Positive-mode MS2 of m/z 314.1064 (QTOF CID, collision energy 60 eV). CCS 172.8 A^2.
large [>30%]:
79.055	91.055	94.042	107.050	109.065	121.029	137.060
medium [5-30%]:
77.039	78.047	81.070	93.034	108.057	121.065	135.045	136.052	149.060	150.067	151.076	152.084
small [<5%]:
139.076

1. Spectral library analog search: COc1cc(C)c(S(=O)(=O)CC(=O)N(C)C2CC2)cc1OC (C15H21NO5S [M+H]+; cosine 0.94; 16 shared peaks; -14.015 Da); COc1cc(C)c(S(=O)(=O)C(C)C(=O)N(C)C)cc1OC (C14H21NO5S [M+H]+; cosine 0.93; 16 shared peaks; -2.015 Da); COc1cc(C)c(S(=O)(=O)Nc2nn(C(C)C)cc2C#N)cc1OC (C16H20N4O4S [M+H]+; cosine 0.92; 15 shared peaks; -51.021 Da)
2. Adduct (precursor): [M+H]+
3. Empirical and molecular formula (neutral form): C14H19NO5S
4. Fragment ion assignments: 109.065 C7H9O+; 107.050 C7H7O+; 91.055 C7H7+
5. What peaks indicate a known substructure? 77.039 = phenyl
6. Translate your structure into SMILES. COc1cc(C)c(S(=O)(=O)CC(=O)NC2CC2)cc1OC
